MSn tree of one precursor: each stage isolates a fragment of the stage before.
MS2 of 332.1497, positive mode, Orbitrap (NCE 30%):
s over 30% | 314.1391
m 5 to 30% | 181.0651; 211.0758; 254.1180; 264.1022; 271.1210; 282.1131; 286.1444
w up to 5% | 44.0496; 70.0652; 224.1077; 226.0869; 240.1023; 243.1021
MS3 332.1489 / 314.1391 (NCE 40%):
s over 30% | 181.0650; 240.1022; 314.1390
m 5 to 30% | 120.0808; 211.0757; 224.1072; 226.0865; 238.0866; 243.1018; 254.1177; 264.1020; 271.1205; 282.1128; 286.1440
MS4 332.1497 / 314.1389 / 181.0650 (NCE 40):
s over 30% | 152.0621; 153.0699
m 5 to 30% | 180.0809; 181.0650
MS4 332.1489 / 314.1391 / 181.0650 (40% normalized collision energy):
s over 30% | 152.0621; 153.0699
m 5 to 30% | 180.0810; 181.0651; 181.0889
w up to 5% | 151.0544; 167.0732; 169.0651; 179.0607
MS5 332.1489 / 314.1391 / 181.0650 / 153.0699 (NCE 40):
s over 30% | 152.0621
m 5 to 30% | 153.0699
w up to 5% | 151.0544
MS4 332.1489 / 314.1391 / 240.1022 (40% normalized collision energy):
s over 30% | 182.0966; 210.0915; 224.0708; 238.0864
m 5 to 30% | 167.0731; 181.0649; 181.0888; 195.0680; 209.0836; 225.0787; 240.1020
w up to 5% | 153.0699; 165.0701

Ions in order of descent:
C18H22NO5+, minus H2O gives C18H20NO4+, minus C5H11NO3 gives C13H9O+, minus CO gives C12H9+
C18H22NO5+, minus H2O gives C18H20NO4+, minus C3H6O2 gives C15H14NO2+
adduct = [M+H]+
formula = C18H21NO5
name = Tazettine
smiles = COC1C=CC23c4cc5c(cc4COC2(O)CN(C)C3C1)OCO5
